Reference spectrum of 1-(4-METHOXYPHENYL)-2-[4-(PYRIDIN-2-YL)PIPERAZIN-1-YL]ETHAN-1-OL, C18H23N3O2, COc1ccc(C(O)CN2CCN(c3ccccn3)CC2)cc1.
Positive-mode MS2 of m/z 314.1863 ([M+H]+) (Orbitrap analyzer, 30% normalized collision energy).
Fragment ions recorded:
strong (>30%): 121.0754 [C7H9N2+] 147.0910 [C9H11N2+]
medium (5-30%): 296.1756 [C18H22N3O+] 135.0798 [C9H11O+] 253.1332 [C16H17N2O+]
weak (<5%): 202.1222 [C13H16NO+] 161.0944 [C9H11N3+] 176.1067 [C11H14NO+]
